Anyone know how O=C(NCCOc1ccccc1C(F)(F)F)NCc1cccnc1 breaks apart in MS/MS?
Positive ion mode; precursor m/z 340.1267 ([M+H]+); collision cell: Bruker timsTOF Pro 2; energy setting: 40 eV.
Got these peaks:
92.050 401
93.057 113
107.061 91
109.076 57
135.056 999
166.067 361
178.098 358
